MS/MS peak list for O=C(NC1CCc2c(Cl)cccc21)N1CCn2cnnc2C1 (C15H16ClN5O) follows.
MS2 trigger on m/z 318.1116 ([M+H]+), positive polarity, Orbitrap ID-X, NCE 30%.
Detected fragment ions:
123.0666=3
125.0821=55
151.0309=100
151.0610=4
167.0803=5
168.0881=96
169.0721=4
318.1116=11
